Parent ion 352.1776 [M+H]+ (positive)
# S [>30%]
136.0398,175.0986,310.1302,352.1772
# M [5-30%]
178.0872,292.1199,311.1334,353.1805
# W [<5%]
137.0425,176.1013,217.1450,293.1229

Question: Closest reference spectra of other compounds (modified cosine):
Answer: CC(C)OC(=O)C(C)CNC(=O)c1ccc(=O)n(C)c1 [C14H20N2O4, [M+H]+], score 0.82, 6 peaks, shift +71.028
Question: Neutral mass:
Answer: 351.1695
Question: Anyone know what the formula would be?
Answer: C19H21N5O2
Question: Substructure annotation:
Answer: amide, pyridine, pyrazole
Question: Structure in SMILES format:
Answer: CCCOc1nc(C)ccc1C(=O)NCc1ccnc(-n2cccn2)c1
Question: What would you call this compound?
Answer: 6-methyl-2-propoxy-N-{[2-(1H-pyrazol-1-yl)pyridin-4-yl]methyl}pyridine-3-carboxamide
Question: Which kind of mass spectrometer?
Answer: Bruker timsTOF Pro 2
Question: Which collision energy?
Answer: 20 eV
Question: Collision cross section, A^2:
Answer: 189.6
